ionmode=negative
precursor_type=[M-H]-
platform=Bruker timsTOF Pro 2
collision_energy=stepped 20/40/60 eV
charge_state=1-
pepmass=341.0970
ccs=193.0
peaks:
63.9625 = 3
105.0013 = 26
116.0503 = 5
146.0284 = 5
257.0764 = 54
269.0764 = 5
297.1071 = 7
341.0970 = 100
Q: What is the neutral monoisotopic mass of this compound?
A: 342.1050
Q: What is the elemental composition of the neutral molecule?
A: C15H19FN2O4S
Q: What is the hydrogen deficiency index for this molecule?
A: 7
Q: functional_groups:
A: carboxylic acid; tertiary amine; sulfonamide; benzene ring; piperazine; aryl fluoride
Q: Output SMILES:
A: C1CN(Cc2ccc(C(=O)O)cc2F)CCN1S(=O)(=O)C1CC1
